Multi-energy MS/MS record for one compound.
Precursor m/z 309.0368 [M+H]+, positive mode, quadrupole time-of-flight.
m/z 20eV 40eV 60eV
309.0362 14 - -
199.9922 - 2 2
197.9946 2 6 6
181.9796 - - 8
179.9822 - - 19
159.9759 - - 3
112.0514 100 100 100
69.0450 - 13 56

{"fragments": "179.9822 C6H2ClF3N+", "formula": "C10H8ClF3N4O2", "smiles": "FC(F)(F)c1cc(Cl)c(=O)n(Cc2nn(C)c(=O)[nH]2)c1"}
